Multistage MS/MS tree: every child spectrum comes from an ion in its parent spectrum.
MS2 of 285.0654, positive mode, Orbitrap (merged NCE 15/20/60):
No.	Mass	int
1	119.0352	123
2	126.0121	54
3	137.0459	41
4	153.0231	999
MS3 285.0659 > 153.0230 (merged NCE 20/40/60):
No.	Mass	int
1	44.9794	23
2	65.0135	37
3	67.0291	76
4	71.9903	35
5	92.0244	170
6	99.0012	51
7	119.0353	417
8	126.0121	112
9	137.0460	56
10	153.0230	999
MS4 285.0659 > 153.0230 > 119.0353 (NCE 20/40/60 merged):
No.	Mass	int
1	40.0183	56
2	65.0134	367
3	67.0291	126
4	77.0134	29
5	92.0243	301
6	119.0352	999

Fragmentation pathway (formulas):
C10H13N4O4S+ -(C5H8O4)-> C5H5N4S+ -(H2S)-> C5H3N4+
adduct: [M+H]+
formula: C10H12N4O4S
smiles: OCC1OC(n2cnc3c(=S)nc[nH]c32)C(O)C1O
